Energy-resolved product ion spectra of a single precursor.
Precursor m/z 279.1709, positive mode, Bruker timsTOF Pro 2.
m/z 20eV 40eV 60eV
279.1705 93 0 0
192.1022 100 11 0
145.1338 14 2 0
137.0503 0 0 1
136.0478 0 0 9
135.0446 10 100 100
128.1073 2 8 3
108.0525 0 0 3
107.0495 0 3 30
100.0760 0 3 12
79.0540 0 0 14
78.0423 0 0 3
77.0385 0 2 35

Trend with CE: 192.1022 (C11H14NO2+) dominant early, 135.0446 (C8H7O2+) dominant late.
ADDUCT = [M+H]+
FRAGMENTS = 192.1022 C11H14NO2+; 145.1338 C7H17N2O+; 135.0446 C8H7O2+; 107.0495 C7H7O+; 100.0760 C5H10NO+; 79.0540 C6H7+; 77.0385 C6H5+
FORMULA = C15H22N2O3
SMILES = Cc1ccc(C(=O)NCCCN2CCOCC2)c(O)c1
